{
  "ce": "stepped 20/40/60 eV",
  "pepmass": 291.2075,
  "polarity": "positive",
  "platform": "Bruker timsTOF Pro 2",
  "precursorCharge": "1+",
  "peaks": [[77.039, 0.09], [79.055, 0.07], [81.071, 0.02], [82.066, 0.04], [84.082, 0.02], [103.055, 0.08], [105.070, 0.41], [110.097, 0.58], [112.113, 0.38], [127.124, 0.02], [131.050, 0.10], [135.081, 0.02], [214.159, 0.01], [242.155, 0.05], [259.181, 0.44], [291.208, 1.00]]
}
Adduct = [M+H]+
Neutral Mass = 290.1994
Formula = C17H26N2O2
Precursor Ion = C17H27N2O2+
Neutral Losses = CH4O (methanol) to 259.181
Rdbe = 6
Groups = amide, methoxy, secondary amine, benzene ring, piperidine
Smiles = O(C)Cc1cccc(CC(=O)NCCC2CCCNC2)c1
Name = 2-[3-(methoxymethyl)phenyl]-N-[2-(piperidin-3-yl)ethyl]acetamide
